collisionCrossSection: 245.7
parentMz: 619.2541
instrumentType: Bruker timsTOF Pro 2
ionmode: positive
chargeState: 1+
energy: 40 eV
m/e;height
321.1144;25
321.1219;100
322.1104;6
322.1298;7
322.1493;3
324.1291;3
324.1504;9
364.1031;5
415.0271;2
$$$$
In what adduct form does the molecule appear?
[2M+Na]+
Which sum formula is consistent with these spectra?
C17H18N2O3
